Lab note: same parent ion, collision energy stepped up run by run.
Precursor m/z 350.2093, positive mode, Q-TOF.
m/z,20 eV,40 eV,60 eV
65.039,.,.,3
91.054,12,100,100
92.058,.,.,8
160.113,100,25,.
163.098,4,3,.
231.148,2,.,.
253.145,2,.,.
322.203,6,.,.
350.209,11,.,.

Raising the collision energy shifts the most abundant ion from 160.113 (C11H14N+) to 91.054 (C7H7+).
Note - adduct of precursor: [M+H]+
Give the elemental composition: C19H23N7
What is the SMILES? c1ccc(CN2CCCC2C2CCCN2c2ccc3nnnn3n2)cc1
